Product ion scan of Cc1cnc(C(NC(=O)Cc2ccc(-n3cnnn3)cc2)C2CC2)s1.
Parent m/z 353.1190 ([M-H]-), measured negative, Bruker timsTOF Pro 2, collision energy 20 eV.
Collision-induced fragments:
104.051 40 C7H6N-
131.061 5
159.067 100 C8H7N4-
173.059 6
238.098 2
253.109 4
291.125 3
325.112 3
353.119 18 C17H17N6OS-
